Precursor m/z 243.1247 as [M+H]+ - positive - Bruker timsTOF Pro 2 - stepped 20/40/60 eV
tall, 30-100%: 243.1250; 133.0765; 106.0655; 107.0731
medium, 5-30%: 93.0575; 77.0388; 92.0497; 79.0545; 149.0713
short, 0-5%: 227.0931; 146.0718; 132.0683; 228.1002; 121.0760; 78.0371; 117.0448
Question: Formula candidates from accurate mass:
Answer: C13H14N4O (+2.7 ppm), C11H19N2O2P (-4.1 ppm), C13H22S2 (+4.7 ppm), C7H16F2N4O3 (-6.7 ppm); 13 CHNOPSFCl formulas within 10 ppm
Question: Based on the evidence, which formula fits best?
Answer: C13H14N4O
Question: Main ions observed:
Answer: 228.1002 C12H12N4O+; 227.0931 C12H11N4O+; 146.0718 C8H8N3+; 107.0731 C7H9N+; 106.0655 C7H8N+; 93.0575 C6H7N+; 92.0497 C6H6N+; 77.0388 C6H5+
Question: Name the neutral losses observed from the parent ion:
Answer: CH3 (a methyl radical) to 228.1002
Question: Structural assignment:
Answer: Cc1ccc(Cc2noc(C(C)(C)C#N)n2)cn1
